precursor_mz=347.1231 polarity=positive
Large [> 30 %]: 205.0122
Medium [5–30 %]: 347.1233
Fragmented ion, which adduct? [M+H]+
Theoretical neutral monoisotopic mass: 346.1151
Which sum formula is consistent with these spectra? C18H19FN2O2S
What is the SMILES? c1ccc(F)cc1-c1ccc(C(=O)N(C)C2CCC(=O)N(C)C2)s1
Which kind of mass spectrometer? Bruker timsTOF Pro 2
CE: 20 eV
CCS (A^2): 186.4
